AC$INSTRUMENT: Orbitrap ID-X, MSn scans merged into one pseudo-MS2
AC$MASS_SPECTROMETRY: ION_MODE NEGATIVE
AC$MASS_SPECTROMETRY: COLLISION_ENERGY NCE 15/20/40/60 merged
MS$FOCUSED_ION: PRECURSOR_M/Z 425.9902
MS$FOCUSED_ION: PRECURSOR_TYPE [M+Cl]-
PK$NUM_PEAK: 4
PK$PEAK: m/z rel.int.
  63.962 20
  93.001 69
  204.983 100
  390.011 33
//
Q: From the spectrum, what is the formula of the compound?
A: C14H12ClF2N3O4S
Q: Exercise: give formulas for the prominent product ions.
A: 93.001 C2H5O2S-; 63.962 O2S-
Q: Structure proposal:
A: CCS(=O)(=O)c1ncc(Cl)c(C(=O)Nc2ccc(OC(F)F)cc2)n1
